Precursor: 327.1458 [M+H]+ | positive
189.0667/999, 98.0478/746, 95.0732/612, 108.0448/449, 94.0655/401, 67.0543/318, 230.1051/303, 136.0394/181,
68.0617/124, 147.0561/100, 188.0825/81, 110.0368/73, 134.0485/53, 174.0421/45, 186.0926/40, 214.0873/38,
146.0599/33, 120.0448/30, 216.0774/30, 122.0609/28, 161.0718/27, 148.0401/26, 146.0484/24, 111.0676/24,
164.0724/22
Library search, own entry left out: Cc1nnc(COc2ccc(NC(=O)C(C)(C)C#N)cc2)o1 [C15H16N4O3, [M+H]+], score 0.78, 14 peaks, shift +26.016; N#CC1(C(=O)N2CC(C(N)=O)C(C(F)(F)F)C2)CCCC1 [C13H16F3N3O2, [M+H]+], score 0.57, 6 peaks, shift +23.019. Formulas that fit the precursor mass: C17H18N4O3 (+1.9 ppm), C13H22F3N2O2P (+4.4 ppm), C12H24F2N4S2 (-7.7 ppm), C15H17F3N4O (+9.4 ppm); 45 CHNOPSFCl formulas within 10 ppm. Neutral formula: C17H18N4O3. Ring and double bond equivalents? 11. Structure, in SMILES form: Cc1nnc(COc2ccc(NC(=O)C3(C#N)CCCC3)cc2)o1. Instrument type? Bruker timsTOF Pro 2. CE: 40 eV. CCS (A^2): 174.5.
